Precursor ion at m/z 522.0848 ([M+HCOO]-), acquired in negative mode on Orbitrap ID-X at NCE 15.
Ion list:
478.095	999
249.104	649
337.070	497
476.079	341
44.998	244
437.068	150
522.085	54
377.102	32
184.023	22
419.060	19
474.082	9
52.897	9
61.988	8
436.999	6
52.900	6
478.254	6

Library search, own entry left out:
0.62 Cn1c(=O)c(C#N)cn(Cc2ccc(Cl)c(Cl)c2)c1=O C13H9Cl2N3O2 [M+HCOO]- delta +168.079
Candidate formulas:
C12H18ClF6N5O6 (+3.4 ppm), C21H15F4N5O2S (-3.5 ppm), C24H11F4N5O2 (+3.6 ppm), C14H18F3N3O12 (+4.9 ppm); 203 CHNOPSFCl formulas within 5 ppm
MolecularFormula:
C21H15F4N5O2S
What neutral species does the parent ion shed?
CH2O2 (formic acid from the adduct) to 476.079
How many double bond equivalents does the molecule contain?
15
Structure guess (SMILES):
O=C(NC)c1ccc(N2C(=S)N(c3cnc(C#N)c(C(F)(F)F)c3)C(=O)C23CCC3)cc1F
Library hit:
apalutamide
